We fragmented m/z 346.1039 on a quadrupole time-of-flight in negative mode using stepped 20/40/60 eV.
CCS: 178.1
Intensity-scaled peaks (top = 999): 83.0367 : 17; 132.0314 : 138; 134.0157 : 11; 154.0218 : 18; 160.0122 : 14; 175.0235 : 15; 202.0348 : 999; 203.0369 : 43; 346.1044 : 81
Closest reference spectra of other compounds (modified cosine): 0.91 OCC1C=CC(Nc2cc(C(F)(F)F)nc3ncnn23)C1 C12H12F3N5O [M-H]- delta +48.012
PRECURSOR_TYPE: [M-H]-
Neutral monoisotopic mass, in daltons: 347.1106
Anyone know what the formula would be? C15H12F3N7
Peak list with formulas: 202.0348 C6H3F3N5-; 132.0314 C5H2N5-
Double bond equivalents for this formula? 12
Translate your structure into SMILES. n1cnn2c(NC(C)c3nc4ccccc4[nH]3)cc(C(F)(F)F)nc12
